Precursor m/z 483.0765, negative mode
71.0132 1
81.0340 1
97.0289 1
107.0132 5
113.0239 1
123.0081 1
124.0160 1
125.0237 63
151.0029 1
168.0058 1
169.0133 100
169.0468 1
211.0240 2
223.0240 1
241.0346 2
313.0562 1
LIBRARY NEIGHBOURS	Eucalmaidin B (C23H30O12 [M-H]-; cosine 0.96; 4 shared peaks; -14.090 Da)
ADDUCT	[M-H]-
NEUTRAL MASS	484.0853
FORMULA	C20H20O14
FRAGMENTS	169.0133 C7H5O5-, 125.0237 C6H5O3-, 107.0132 C6H3O2-
DIAGNOSTIC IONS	169.0133 = gallate
CLASS	Benzene and substituted derivatives
NP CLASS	Shikimates and Phenylpropanoids / Phenolic acids (C6-C1)
SMILES	O=C(OCC1OC(O)C(O)(COC(=O)c2cc(O)c(O)c(O)c2)C1O)c1cc(O)c(O)c(O)c1
NAME	Hamamelitannin
REPORTED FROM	Hamamelis virginiana, Castanea crenata
INSTRUMENT	Orbitrap ID-X
COLLISION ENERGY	60% (normalized)
